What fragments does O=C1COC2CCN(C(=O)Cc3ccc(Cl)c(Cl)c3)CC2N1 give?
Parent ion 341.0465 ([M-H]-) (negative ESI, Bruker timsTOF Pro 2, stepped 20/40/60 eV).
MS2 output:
small peaks (0-5%): m/z 72.010 [C2H2NO2-],74.025 [C2H4NO2-],95.062 [C5H7N2-],97.078 [C5H9N2-],153.067 [C7H9N2O2-],299.037 [C13H13Cl2N2O2-]
mid-size peaks (5-30%): m/z 266.014 [C13H10Cl2NO-]
big peaks (30-100%): m/z 155.082 [C7H11N2O2-],184.956 [C8H3Cl2O-],341.047 [C15H15Cl2N2O3-]
CCS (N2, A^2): 179.7
